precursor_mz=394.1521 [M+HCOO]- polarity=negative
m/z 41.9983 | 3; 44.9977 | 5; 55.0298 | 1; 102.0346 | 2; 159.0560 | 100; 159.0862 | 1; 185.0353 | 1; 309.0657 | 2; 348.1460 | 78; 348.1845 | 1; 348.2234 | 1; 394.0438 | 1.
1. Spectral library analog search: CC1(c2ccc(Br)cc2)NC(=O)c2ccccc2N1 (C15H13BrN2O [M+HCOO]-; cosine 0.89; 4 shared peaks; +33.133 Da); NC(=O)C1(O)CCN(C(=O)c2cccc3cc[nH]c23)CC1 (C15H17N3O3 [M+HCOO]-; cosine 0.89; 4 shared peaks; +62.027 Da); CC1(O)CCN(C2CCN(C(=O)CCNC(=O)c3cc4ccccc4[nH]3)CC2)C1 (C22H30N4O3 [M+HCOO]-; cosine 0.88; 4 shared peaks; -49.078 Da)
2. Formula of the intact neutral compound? C19H19N5O2
3. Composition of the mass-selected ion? C20H20N5O4-
4. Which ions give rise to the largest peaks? 348.1460 C19H18N5O2-, 159.0560 C9H7N2O-, 41.9983 CNO-
5. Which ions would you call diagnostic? 41.9983 = cyanate
6. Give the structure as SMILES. O=C(Cc1n[nH]c(=O)c2ccccc12)NC1CCN(c2ccccn2)C1
7. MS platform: Orbitrap ID-X, MSn scans merged into one pseudo-MS2
8. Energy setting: merged NCE 15/20/40/60
